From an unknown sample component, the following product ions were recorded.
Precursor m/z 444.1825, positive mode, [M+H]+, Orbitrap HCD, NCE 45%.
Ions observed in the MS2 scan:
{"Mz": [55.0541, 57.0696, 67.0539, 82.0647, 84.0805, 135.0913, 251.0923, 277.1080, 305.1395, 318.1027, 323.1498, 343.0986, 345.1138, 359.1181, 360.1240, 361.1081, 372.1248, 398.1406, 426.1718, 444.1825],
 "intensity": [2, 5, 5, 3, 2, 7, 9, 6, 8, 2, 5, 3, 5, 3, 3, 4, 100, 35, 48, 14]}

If [M+H]+ is correct, the neutral compound is 444.1825 - 1.0073 = 443.1752 Da.
With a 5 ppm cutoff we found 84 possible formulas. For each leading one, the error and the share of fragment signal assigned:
C25H30FNOS2 -0.1 ppm, 97%
C13H31ClN9O2PS +1.1 ppm, 100%
C25H22FN5O2 -1.2 ppm, 97%
C28H21N5O +1.4 ppm, 98%
C15H28F2N5O6P +1.6 ppm, 98%
No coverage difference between C25H22FN5O2 and C13H31ClN9O2PS was observed; formula = C25H22FN5O2 (-1.2 ppm, RDBE 17).
Proposed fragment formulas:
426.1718 C25H21FN5O+, loss of water (H2O)
398.1406 C23H17FN5O+, loss of C2H6O
372.1248 C24H14N5+, loss of CH9FO2
305.1395 C18H17N4O+, loss of C7H6FNO
251.0923 C14H11N4O+, loss of C11H12FNO
Matched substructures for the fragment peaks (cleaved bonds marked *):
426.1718 *C1CCN(c2nccc3c(-c4ccc5c(c4)CC(=O)N5)c(-c4ccc(F)cc4)nn23)CC1
251.0923 *c1nn2c(*)nccc2c1-c1ccc2c(c1)CC(=O)N2
Assigned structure O=C1Cc2cc(-c3c(-c4ccc(F)cc4)nn4c(N5CCC(O)CC5)nccc34)ccc2N1; molecular formula C25H22FN5O2.
